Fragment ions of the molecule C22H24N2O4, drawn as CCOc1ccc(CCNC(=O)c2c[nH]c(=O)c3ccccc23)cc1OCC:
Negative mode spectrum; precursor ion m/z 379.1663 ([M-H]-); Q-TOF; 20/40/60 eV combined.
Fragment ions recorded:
379.1671 ... 100.0 C22H23N2O4-
199.0514 ... 52.2 C11H7N2O2-
144.0458 ... 45.1 C9H6NO-
187.0517 ... 13.9 C10H7N2O2-
143.0379 ... 6.5 C9H5NO-
135.0455 ... 4.9 C8H7O2-
351.1343 ... 3.3 C20H19N2O4-
185.0348 ... 2.3 C10H5N2O2-
CCS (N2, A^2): 189.4
